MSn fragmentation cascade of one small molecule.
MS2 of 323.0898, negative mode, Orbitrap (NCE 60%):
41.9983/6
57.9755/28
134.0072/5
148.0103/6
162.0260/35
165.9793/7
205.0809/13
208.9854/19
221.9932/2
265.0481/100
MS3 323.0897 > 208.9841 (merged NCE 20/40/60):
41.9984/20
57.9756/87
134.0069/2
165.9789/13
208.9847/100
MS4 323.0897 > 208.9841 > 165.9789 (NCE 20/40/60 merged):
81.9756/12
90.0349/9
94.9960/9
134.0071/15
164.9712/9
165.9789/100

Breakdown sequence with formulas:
C15H19N2O2S2- -(C7H14O)-> C8H5N2OS2- -(CHNO)-> C7H4NS2-
- Adduct: [M-H]-
- What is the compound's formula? C15H20N2O2S2
- Enter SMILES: CC(C)Cn1c(=S)[nH]c2sc3c(c2c1=O)CC(C)(C)OC3
